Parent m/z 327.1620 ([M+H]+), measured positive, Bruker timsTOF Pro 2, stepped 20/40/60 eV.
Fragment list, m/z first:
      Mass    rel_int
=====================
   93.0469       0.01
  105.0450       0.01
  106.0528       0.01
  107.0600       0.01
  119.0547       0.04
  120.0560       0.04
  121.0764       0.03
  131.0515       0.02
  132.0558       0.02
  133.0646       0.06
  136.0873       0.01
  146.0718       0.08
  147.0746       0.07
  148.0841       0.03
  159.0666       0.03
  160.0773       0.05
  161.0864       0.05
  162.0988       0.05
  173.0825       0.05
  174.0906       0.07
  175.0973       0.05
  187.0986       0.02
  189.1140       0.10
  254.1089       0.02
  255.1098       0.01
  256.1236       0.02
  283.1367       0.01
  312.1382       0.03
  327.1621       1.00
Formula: C18H19FN4O
Smiles: CCc1c[nH]c2ncnc(N3CCOC(c4ccccc4F)C3)c12
